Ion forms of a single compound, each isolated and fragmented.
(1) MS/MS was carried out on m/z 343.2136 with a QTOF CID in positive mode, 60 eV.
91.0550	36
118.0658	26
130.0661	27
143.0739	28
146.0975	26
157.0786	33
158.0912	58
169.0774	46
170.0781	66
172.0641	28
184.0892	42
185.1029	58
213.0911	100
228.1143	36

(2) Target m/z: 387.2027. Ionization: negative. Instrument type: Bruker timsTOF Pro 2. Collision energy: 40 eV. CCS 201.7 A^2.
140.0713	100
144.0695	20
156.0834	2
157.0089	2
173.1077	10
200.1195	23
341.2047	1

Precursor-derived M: 342.2063 from 343.2136 as [M+H]+, 342.2045 from 387.2027 as [M+HCOO]-.
1. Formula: C19H26N4O2
2. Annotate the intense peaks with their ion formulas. from the [M+H]+ precursor, 228.1143 C13H14N3O+, 184.0892 C11H10N3+, 169.0774 C11H9N2+, 157.0786 C10H9N2+, 91.0550 C7H7+
3. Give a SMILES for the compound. CCc1c(NC(=O)NC2CCCCC2O)cnn1-c1ccccc1C
4. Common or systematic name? 3-[5-ethyl-1-(2-methylphenyl)-1H-pyrazol-4-yl]-1-[(1S,2S)-2-hydroxycyclohexyl]urea
